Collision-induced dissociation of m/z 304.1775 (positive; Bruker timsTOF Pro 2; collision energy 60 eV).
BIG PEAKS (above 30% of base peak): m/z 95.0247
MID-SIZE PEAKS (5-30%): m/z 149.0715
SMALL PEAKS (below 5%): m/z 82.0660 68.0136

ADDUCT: [M+H]+
CANDIDATE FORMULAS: C10H24F3N5S (-0.8 ppm), C7H23ClFN9O (+1.4 ppm), C15H21N5O2 (+2.3 ppm), C14H26ClN3O2 (-3.7 ppm), C10H19F2N9 (-9.6 ppm); 14 CHNOPSFCl formulas within 10 ppm
FORMULA: C15H21N5O2
FRAGMENTS: 149.0715 C8H9N2O+; 95.0247 C4H3N2O+
NAME: (3aR,7aS)-5-(1-cyclobutyl-1H-pyrazole-4-carbonyl)-1-methyl-octahydro-1H-imidazo[4,5-c]pyridin-2-one
SMILES: CN1C(=O)NC2CN(C(=O)c3cnn(C4CCC4)c3)CCC21
